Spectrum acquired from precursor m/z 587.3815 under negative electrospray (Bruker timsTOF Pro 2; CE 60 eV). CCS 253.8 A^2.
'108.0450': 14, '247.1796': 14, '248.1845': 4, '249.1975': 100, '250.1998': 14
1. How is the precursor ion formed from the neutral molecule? [2M-H]-
2. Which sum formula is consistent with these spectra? C16H26N2O3
3. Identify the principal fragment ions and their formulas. 249.1975 C15H25N2O-; 247.1796 C15H23N2O-; 108.0450 C6H6NO-
4. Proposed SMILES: NCC1CCC(CNC(=O)C2(C(=O)O)CC=CCC2)CC1
